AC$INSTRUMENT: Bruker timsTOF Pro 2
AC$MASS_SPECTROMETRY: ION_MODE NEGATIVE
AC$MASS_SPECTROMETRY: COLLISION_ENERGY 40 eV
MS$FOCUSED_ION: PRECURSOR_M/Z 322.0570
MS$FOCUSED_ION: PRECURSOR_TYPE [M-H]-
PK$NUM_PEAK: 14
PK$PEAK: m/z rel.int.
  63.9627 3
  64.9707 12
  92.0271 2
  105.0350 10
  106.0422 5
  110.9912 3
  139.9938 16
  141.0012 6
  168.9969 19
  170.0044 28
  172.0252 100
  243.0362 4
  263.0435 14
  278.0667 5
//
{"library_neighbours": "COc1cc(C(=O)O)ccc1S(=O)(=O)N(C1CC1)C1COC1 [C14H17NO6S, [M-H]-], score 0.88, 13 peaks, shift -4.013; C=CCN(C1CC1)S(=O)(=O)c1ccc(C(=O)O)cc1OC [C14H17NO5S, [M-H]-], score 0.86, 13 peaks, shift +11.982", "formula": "C12H15F2NO5S", "precursor_ion": "C12H14F2NO5S-", "smiles": "CCN(CC(F)F)S(=O)(=O)c1ccc(C(=O)O)cc1OC", "name": "4-[(2,2-difluoroethyl)(ethyl)sulfamoyl]-3-methoxybenzoic acid"}
